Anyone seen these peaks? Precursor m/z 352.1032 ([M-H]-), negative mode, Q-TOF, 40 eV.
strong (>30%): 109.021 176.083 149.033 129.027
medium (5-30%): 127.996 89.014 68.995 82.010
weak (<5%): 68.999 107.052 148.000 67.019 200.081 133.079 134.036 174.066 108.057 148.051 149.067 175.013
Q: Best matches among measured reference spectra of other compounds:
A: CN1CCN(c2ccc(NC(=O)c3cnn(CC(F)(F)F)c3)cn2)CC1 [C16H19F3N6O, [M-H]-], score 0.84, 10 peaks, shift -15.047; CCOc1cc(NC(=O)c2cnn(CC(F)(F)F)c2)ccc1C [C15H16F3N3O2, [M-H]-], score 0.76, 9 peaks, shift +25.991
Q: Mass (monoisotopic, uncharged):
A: 353.1100
Q: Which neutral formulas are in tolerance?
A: C9H22ClF2N5O3S (+1.4 ppm), C15H14F3N5O2 (+1.5 ppm), C17H15N5O4 (-5.5 ppm), C16H23Cl2F2NO (-5.7 ppm); 84 CHNOPSFCl formulas within 10 ppm
Q: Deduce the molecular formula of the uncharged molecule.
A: C15H14F3N5O2
Q: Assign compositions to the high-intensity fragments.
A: 176.083 C9H10N3O-; 149.033 C5H4F3N2-; 129.027 C5H3F2N2-; 109.021 C5H2FN2-; 89.014 C5HN2-
Q: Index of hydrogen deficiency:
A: 10
Q: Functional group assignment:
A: amide, lactam, pyridine, pyrazole, trifluoromethyl
Q: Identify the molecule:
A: N-[5-(2-oxopyrrolidin-1-yl)pyridin-2-yl]-1-(2,2,2-trifluoroethyl)-1H-pyrazole-4-carboxamide
Q: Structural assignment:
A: O=C(Nc1ccc(N2CCCC2=O)cn1)c1cnn(CC(F)(F)F)c1
